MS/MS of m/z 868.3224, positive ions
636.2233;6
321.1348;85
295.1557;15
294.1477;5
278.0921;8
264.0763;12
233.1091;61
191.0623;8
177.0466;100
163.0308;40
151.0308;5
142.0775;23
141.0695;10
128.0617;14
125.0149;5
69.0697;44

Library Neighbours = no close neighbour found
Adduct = [M+H]+
Formula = C45H50ClN7O7S
Fragments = 233.1091 C15H18Cl+; 125.0149 C7H6Cl+; 69.0697 C5H9+
Diagnostic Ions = 125.0149 = chlorobenzyl; 69.0697 = prenyl cation
Smiles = CC1(C)CCC(CN2CCN(c3ccc(C(=O)NS(=O)(=O)c4ccc(NCC5CCOCC5)c([N+](=O)[O-])c4)c(Oc4cnc5[nH]ccc5c4)c3)CC2)=C(c2ccc(Cl)cc2)C1
Name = Venetoclax
Instrument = Orbitrap ID-X
Collision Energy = NCE 20/30/60 merged
